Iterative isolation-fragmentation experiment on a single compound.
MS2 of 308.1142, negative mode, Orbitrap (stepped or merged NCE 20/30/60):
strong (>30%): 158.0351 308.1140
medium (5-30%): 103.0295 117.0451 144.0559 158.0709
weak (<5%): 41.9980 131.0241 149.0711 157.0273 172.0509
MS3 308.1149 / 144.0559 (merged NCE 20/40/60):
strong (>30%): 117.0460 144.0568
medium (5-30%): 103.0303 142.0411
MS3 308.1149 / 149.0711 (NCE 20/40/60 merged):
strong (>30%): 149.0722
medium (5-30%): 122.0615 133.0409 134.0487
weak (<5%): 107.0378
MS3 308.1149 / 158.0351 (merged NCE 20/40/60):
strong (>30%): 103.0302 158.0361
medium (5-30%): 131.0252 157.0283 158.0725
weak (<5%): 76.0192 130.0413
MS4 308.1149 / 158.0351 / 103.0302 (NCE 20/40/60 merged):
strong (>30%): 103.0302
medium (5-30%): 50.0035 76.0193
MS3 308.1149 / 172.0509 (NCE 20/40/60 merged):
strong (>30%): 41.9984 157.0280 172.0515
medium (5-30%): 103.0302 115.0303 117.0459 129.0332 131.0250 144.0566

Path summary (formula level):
C16H14N5O2-, minus C8H8N2O2 gives C8H6N3-
C16H14N5O2-, minus C8H5N3O gives C8H9N2O-
C16H14N5O2-, minus C8H10N2O gives C8H4N3O-, minus C2HNO gives C6H3N2-
C16H14N5O2-, minus C7H8N2O gives C9H6N3O-
adduct	[M-H]-
formula	C16H15N5O2
smiles	COc1cc(N2CCN(c3ccc(C#N)cn3)CC2=O)ccn1
name	6-[4-(2-Methoxypyridin-4-yl)-3-oxopiperazin-1-yl]pyridine-3-carbonitrile
